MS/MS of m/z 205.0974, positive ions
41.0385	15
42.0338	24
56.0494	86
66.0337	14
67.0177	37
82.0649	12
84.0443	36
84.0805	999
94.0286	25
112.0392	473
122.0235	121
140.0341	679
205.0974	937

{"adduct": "[M+H]+", "formula": "C11H12N2O2", "fragments": "122.0235 C6H4NO2+, 112.0392 C5H6NO2+, 84.0805 C5H10N+, 84.0443 C4H6NO+, 67.0177 C4H3O+, 56.0494 C3H6N+", "smiles": "O=C1c2cccnc2OCC2CCCN12", "instrument": "Orbitrap ID-X", "collision_energy": "merged NCE 20/30/60"}
